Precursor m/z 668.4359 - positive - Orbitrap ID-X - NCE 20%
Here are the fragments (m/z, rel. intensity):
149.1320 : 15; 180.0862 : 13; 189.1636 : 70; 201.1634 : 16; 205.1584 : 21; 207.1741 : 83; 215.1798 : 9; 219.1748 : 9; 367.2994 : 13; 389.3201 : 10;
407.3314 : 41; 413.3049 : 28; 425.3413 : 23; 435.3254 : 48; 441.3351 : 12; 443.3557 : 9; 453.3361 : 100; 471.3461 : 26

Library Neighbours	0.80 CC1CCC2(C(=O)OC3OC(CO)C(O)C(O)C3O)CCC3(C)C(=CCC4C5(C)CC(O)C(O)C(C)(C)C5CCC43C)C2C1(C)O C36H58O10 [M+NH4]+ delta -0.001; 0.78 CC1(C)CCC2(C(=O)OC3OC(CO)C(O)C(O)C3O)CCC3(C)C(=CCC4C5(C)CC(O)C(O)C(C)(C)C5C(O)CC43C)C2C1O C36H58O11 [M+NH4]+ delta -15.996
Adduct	[M+NH4]+
Neutral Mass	650.4030
Formula	C36H58O10
Fragments	453.3361 C30H45O3+; 435.3254 C30H43O2+; 407.3314 C29H43O+; 207.1741 C14H23O+; 189.1636 C14H21+
Groups	ester, alcohol, glycoside
Smiles	CC1CCC2(C(=O)OC3OC(CO)C(O)C(O)C3O)CCC3(C)C(=CCC4C5(C)CCC(O)C(C)(CO)C5CCC43C)C2C1(C)O
Name	Pedunculoside
Main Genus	Ilex
